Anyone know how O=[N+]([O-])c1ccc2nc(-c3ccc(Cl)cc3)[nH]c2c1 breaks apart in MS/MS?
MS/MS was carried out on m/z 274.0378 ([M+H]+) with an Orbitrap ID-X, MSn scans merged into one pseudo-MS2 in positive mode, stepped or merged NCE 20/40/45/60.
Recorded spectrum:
strong (>30%): 228.0451 [C13H9ClN2+] 274.0386 [C13H9ClN3O2+]
medium (5-30%): 89.0386 91.0417 166.0653 192.0683 [C13H8N2+] 193.0762 [C13H9N2+] 216.0451 227.0374 [C13H8ClN2+] 244.0401 260.0348
